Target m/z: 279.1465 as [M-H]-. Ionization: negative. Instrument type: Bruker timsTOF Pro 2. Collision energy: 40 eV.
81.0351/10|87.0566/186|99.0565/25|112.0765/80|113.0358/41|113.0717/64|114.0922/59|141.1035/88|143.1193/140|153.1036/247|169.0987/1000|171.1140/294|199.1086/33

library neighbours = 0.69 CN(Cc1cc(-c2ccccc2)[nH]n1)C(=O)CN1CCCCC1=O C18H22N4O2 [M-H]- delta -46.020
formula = C13H20N4O3
rdbe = 6
smiles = O=C1C(O)CCCCN1CC(=O)N(C)Cc1ncc[nH]1
name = 2-(3-hydroxy-2-oxoazepan-1-yl)-N-[(1H-imidazol-2-yl)methyl]-N-methylacetamide
